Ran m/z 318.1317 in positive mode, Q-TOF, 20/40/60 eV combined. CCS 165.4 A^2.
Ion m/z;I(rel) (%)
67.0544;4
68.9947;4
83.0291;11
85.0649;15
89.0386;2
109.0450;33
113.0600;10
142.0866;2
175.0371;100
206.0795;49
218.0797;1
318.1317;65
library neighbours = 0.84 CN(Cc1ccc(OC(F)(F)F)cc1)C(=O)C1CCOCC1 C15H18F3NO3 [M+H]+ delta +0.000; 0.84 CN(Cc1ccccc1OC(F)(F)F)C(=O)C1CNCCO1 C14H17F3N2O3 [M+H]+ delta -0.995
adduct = [M+H]+
formula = C15H18F3NO3
smiles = CN(Cc1cccc(OC(F)(F)F)c1)C(=O)C1CCCOC1
